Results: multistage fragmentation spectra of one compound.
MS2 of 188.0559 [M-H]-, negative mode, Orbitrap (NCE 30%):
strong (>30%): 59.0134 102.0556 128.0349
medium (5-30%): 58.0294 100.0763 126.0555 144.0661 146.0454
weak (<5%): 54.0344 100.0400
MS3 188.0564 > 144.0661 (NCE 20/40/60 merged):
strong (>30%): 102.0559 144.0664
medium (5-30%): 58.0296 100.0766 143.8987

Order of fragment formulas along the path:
C7H10NO5- -(CO2)-> C6H10NO3-
FORMULA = C7H11NO5
CLASS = Organic acids and derivatives > Carboxylic acids and derivatives > Amino acids, peptides, and analogues
NP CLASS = Amino acids and Peptides; Small peptides; Dipeptides
SMILES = CC(=O)NC(CCC(=O)O)C(=O)O
NAME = N-Acetyl-L-glutamic acid
